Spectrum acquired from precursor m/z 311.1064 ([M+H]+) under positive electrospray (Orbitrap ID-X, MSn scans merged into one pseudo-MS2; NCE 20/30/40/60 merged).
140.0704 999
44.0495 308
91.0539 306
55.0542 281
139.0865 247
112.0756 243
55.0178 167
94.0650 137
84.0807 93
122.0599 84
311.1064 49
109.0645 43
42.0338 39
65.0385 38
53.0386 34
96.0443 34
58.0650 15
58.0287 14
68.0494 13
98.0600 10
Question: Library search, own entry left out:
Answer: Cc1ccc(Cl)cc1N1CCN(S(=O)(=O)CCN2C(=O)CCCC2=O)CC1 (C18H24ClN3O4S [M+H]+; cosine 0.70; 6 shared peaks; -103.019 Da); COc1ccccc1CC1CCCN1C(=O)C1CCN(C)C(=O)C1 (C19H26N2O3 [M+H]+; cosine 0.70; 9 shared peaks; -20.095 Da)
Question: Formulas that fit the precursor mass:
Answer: C14H15F5O2 (-0.3 ppm), C14H18N2O4S (+1.3 ppm), C6H18Cl2F2N8 (-2.7 ppm), C9H19ClN6O2S (+4.0 ppm); 31 CHNOPSFCl formulas within 5 ppm
Question: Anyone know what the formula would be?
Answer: C14H18N2O4S
Question: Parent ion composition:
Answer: C14H19N2O4S+
Question: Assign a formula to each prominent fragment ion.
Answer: 140.0704 C7H10NO2+, 139.0865 C7H11N2O+, 112.0756 C6H10NO+, 94.0650 C6H8N+, 91.0539 C7H7+, 55.0542 C4H7+, 55.0178 C3H3O+, 44.0495 C2H6N+
Question: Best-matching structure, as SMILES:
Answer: Cc1ccccc1S(=O)(=O)NC(=O)C1CCN(C)C(=O)C1
